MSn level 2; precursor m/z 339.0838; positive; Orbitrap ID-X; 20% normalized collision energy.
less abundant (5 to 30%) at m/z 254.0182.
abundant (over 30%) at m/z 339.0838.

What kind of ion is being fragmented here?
[M+Na]+
What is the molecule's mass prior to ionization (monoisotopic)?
316.0947
Which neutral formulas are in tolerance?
C17H16O6 (-0.3 ppm), C8H18FN4O6P (-0.7 ppm), C10H16N6O4S (-2.5 ppm), C18H12N4O2 (-4.6 ppm); 34 CHNOPSFCl formulas within 5 ppm
Molecular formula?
C17H16O6
Identify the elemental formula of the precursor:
C17H16NaO6+
Fragment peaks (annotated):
254.0182 C12H7NaO5+
Name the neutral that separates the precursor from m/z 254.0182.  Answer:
C5H9O
Compound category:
Phenylpropanoids and polyketides > Coumarins and derivatives > Furanocoumarins
Biosynthetic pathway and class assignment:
Shikimates and Phenylpropanoids; Coumarins; Furocoumarins
Proposed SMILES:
C=C(C)C(O)COc1c2ccoc2c(OC)c2oc(=O)ccc12
Identified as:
Apaensin
Isolated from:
Angelica dahurica
